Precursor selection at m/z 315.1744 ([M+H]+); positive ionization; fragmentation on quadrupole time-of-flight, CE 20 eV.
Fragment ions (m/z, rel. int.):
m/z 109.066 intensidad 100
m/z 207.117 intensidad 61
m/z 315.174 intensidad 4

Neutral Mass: 314.1664
Candidate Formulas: C23H22O (+0.2 ppm), C15H26N2O3S (+2.3 ppm), C11H26N2O8 (-5.7 ppm); 32 CHNOPSFCl formulas within 10 ppm
Formula: C15H26N2O3S
Fragments: 207.117 C8H19N2O2S+; 109.066 C7H9O+
Smiles: CCc1ccc(CN2CCCC(CN(C)S(C)(=O)=O)C2)o1
